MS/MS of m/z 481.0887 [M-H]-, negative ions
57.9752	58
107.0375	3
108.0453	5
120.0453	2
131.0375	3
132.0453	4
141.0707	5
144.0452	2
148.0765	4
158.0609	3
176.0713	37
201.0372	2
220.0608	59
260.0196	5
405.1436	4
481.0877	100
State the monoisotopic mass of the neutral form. 482.0970. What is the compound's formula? C24H22N2O5S2. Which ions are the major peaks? 220.0608 C11H10NO4-, 176.0713 C10H10NO2-, 141.0707 C11H9-, 108.0453 C6H6NO-, 57.9752 CNS-. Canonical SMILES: S=C1SC(=CC(C)=Cc2ccccc2)C(=O)N1CCCC(=O)Nc1ccc(C(=O)O)c(O)c1. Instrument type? Orbitrap ID-X, MSn scans merged into one pseudo-MS2. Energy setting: NCE 20/30/40/45/60 merged.
